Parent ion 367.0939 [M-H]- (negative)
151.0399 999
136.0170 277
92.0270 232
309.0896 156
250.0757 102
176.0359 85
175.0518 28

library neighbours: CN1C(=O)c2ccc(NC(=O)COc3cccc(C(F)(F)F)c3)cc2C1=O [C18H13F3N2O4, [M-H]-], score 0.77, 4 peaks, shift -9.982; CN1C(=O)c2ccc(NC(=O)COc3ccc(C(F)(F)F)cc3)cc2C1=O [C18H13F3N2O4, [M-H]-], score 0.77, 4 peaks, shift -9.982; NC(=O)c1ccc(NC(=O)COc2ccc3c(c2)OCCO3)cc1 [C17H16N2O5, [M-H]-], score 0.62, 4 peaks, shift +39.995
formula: C19H16N2O6
rdbe: 13
groups: ester, amide, imide, methoxy, benzene ring
smiles: COC(=O)c1ccc(OCC(=O)Nc2ccc3c(c2)C(=O)N(C)C3=O)cc1
name: methyl 4-{[(2-methyl-1,3-dioxo-2,3-dihydro-1H-isoindol-5-yl)carbamoyl]methoxy}benzoate
instrument: Bruker timsTOF Pro 2
collision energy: 40 eV
ccs: 194.4
